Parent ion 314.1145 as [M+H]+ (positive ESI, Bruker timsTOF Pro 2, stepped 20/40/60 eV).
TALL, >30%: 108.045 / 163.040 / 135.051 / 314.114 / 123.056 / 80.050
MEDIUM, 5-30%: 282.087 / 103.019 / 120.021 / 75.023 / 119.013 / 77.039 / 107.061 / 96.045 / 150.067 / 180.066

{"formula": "C16H15N3O4", "groups": "ester, amide, methoxy, benzene ring, pyrimidine", "smiles": "COC(=O)c1ccc(C(=O)N2CCc3nc[nH]c(=O)c3C2)cc1"}
